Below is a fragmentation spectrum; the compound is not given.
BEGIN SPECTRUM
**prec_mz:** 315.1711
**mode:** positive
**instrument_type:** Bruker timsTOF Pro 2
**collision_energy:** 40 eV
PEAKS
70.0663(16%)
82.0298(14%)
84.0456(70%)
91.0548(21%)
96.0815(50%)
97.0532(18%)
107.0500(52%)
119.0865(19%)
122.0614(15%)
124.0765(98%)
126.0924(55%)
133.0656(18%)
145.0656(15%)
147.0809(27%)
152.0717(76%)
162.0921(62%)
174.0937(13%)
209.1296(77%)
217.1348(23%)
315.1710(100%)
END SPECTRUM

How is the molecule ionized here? [M+H]+
Theoretical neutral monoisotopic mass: 314.1630
Molecular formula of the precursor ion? C18H23N2O3+
For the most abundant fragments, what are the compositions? 209.1296 C11H17N2O2+, 162.0921 C10H12NO+, 152.0717 C8H10NO2+, 124.0765 C7H10NO+, 84.0456 C4H6NO+
Formula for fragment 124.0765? C7H10NO+
If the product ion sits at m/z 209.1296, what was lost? C7H6O
Substructure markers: 91.0548 = benzyl/tropylium
Assigned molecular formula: C18H22N2O3
double_bond_equivalents: 9
Structural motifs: amide; benzene ring
Inferred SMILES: CCCc1nc(C)c(C(=O)N2Cc3ccccc3OCC2C)o1
